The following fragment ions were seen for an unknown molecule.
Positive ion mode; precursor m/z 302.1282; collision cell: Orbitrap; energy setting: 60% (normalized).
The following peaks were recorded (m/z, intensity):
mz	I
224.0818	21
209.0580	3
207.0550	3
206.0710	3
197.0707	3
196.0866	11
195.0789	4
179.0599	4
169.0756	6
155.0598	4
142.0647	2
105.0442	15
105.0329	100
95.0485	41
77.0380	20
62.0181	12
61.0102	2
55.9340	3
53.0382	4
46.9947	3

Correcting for [M+H]+, the parent compound comes out at 302.1282 - 1.0073 = 301.1209 Da.
The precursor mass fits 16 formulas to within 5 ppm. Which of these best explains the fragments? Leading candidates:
C11H19N5O3S +0.2 ppm, 86%
C9H13F2N9O -0.6 ppm, 92%
C19H15N3O -2.0 ppm, 92%
Tied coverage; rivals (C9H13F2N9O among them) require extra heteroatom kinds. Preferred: C19H15N3O, -2.0 ppm, RDBE 14.
Fragments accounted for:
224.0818 C13H10N3O+, loss of benzene (C6H6)
196.0866 C12H10N3+, loss of C7H6O
195.0789 C12H9N3+, loss of C7H7O
179.0599 C12H7N2+, loss of C7H9NO
169.0756 C11H9N2+, loss of C8H7NO
105.0442 C6H5N2+, loss of C13H11NO
105.0329 C7H5O+, loss of C12H11N3; benzoyl
77.0380 C6H5+, loss of C13H11N3O; phenyl
Annotation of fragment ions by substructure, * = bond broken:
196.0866 *c1c(N)c(C#N)c(C)n1-c1ccccc1
195.0789 *c1c(N)c(C#N)c(C)n1-c1ccccc1
179.0599 *c1c(C#N)c(C)n(-c2ccccc2)c1*
169.0756 *c1c(N)c(*)n(-c2ccccc2)c1C
Compound: Cc1c(C#N)c(N)c(C(=O)c2ccccc2)n1-c1ccccc1; Formula: C19H15N3O
Alternative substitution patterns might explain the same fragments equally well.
